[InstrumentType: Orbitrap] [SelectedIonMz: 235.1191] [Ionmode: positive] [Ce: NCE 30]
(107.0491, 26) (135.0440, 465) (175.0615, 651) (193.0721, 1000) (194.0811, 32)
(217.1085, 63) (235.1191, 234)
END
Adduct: [M+NH4]+. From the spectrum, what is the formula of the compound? C11H11N3O2. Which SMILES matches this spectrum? Cc1cc(C)n(-c2ccc(C(=O)O)cn2)n1.
